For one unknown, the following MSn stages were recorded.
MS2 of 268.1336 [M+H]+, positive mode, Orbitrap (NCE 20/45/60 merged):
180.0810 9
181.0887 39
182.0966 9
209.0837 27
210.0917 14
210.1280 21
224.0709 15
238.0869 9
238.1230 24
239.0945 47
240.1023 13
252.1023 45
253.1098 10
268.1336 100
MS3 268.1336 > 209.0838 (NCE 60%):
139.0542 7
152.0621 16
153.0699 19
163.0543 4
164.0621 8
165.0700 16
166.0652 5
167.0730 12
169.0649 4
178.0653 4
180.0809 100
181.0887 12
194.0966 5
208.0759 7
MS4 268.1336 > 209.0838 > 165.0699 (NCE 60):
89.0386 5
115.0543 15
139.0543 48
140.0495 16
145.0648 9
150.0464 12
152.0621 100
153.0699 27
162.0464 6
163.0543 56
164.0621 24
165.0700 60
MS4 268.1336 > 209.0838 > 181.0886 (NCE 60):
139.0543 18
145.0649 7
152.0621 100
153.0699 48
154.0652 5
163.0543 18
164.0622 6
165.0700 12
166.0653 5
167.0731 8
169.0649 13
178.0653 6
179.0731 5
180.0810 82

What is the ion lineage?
C17H18NO2+ -(C3H7O)-> C14H11NO+ -(CH2NO)-> C13H9+
C17H18NO2+ -(C3H7O)-> C14H11NO+ -(CO)-> C13H11N+
1. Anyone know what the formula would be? C17H17NO2
2. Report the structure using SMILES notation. c12cc3c(cc1CN(C)c1c(CC)cccc1-2)OCO3
3. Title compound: HLY78
